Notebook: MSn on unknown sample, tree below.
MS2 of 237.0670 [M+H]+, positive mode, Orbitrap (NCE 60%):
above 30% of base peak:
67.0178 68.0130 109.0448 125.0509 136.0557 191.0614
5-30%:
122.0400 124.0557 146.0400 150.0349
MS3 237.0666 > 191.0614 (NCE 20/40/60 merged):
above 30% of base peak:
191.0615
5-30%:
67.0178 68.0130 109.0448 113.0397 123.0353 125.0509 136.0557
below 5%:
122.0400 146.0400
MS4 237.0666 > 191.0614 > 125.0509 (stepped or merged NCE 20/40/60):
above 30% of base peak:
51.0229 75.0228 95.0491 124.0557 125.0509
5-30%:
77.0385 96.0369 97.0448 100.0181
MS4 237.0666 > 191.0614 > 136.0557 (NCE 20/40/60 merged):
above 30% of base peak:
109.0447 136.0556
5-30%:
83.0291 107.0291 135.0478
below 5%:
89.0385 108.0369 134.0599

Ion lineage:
C11H10FN2O3+ -(CH2O2)-> C10H8FN2O+ -(C2HNO)-> C8H7FN+
{"formula": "C11H9FN2O3", "smiles": "O=C(O)Cc1cc(=O)n(-c2ccc(F)cc2)[nH]1"}
